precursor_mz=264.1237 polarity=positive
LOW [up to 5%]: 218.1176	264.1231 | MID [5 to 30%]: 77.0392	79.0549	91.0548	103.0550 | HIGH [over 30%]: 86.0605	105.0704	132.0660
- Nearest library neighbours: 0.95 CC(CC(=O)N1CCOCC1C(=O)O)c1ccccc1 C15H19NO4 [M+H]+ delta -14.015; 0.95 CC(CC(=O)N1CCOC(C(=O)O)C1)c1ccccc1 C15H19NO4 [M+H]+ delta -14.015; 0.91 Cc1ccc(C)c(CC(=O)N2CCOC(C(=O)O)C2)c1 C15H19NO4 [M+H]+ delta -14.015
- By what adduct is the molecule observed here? [M+H]+
- What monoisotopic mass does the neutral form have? 263.1158
- Formulas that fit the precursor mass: C7H14F5N5 (-1.9 ppm), C14H17NO4 (+2.5 ppm), C14H18ClN3 (-9.5 ppm); 15 CHNOPSFCl formulas within 10 ppm
- Formula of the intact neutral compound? C14H17NO4
- Product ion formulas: 132.0660 C5H10NO3+; 105.0704 C8H9+; 86.0605 C4H8NO+
- Moieties: carboxylic acid, amide, benzene ring, morpholine
- Compound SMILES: O=C(O)C1COCCN1C(=O)CCc1ccccc1
- Instrument: Bruker timsTOF Pro 2
- CE: 20/40/60 eV combined
- CCS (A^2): 156.3
